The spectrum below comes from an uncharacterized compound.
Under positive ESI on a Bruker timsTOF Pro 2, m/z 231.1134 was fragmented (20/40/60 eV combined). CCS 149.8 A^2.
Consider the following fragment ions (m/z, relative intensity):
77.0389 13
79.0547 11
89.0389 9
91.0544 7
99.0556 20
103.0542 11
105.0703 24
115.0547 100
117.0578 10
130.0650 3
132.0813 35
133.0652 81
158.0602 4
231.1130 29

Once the [M+H-H2O]+ adduct is accounted for, M = 231.1134 + 17.0033 = 248.1167 Da.
The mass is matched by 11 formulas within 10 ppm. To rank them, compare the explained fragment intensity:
C13H16N2O3 +2.4 ppm, 100%
C7H17N6O2P +6.6 ppm, 95%
C8H17ClN6O +5.8 ppm, 42%
C10H17FN2O4 -2.2 ppm, 23%
Top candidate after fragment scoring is C13H16N2O3 at +2.4 ppm with RDBE 7.
Reading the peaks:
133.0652 C9H9O+, loss of C4H6N2O
132.0813 C9H10N+, loss of C4H5NO2
115.0547 C9H7+, loss of C4H8N2O2
105.0703 C8H9+, loss of C5H6N2O2
99.0556 C4H7N2O+, loss of C9H8O
Taken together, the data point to CNC(=O)CC(=O)NC1c2ccccc2CC1O (C13H16N2O3).
